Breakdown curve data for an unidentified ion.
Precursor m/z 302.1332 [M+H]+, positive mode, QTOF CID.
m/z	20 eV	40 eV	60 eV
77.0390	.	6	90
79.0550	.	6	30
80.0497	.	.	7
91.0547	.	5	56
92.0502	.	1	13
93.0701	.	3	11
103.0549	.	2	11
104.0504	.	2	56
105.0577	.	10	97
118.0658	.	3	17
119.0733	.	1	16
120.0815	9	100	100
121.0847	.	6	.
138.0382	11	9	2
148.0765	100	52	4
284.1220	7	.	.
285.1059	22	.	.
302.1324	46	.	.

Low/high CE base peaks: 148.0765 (C9H10NO+) / 120.0815 (C8H10N+).
Formula	C16H19N3OS
Smiles	CN(C)c1cccc(C(=O)NCc2csc(C3CC3)n2)c1
